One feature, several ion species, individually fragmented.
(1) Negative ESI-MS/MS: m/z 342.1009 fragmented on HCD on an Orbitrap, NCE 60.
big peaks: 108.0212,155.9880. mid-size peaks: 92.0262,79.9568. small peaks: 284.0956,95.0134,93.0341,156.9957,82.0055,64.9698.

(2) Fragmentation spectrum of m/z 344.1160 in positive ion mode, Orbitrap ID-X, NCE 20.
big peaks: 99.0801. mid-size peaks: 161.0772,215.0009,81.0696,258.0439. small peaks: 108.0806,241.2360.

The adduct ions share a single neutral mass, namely 343.1082 from 342.1009 as [M-H]-, 343.1087 from 344.1160 as [M+H]+.
Which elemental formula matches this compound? C15H21NO6S
Exercise: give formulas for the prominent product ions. from the [M+H]+ precursor, 258.0439 C10H12NO5S+, 215.0009 C8H7O5S+, 108.0806 C7H10N+, 99.0801 C6H11O+, 81.0696 C6H9+
Inferred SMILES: OC(=O)COc1ccc(S(=O)(=O)N(C)CC2CCOCC2)cc1
